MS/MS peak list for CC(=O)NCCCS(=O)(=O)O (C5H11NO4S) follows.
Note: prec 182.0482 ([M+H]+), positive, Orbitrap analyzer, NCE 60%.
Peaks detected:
# mz, Rel. Int. [%], ion
123.011, 34, C3H7O3S+
94.028, 2, 
89.998, 6, 
73.052, 4, C3H7NO+
59.049, 28, 
58.065, 28, C3H8N+
56.049, 4, C3H6N+
55.018, 3, C3H3O+
54.010, 2, C3H2O+
44.049, 3, C2H6N+
43.018, 98, C2H3O+
42.034, 4, C2H4N+
41.038, 100, C3H5+
